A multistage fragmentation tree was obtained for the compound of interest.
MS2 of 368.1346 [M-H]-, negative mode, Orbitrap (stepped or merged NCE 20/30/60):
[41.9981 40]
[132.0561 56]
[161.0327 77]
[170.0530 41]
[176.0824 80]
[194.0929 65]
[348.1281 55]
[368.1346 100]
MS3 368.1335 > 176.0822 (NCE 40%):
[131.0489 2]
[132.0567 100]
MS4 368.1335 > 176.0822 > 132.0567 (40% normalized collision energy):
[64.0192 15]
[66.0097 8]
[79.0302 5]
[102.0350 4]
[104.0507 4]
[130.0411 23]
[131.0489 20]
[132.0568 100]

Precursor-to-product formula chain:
C16H17F3N5O2- -(C7H7F3N2O)-> C9H10N3O- -(C2H4O)-> C7H6N3-
1. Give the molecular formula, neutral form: C16H18F3N5O2
2. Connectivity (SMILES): CC1Cc2c(C(=O)N3CCc4[nH]nc(C(F)(F)F)c4C3)n[nH]c2C(C)O1
